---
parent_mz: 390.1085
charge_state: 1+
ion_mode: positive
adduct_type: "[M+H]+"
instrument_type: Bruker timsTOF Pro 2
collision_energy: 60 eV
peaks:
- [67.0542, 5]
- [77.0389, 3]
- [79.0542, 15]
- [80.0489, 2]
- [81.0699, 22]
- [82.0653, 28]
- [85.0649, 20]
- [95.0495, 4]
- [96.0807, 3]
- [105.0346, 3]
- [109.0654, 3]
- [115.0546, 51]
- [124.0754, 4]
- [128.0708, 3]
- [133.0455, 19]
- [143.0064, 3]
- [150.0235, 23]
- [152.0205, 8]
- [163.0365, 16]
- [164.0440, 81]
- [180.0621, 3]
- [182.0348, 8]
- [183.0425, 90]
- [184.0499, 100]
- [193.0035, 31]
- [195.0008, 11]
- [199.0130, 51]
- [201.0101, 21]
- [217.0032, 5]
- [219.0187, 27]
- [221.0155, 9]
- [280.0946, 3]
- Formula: C18H19ClF3NO3
- Does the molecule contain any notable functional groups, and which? carboxylic acid, amide, benzene ring, piperidine, trifluoromethyl, aryl chloride
- Elucidated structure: O=C(O)CC1CCN(C(=O)C2(c3cc(C(F)(F)F)ccc3Cl)CC2)CC1
- Name: 2-(1-{1-[2-chloro-5-(trifluoromethyl)phenyl]cyclopropanecarbonyl}piperidin-4-yl)acetic acid
